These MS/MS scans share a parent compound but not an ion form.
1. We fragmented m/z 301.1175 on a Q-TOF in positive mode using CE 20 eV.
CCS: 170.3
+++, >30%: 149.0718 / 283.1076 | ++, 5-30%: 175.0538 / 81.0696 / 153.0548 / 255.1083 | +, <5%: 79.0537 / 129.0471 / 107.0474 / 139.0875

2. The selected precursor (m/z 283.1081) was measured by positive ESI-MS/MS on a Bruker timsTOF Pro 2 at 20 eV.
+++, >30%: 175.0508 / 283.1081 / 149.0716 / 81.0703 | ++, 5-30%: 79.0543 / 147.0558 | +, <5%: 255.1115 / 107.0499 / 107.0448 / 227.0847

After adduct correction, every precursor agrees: 300.1102 from 301.1175 as [M+H]+; 300.1114 from 283.1081 as [M+H-H2O]+.
formula	C16H16N2O4
fragments	from the [M+H-H2O]+ precursor, 175.0508 C9H7N2O2+, 149.0716 C8H9N2O+, 147.0558 C8H7N2O+, 81.0703 C6H9+, 79.0543 C6H7+
smiles	COc1ccc(C#N)cc1NC(=O)C1CC=CCC1C(=O)O
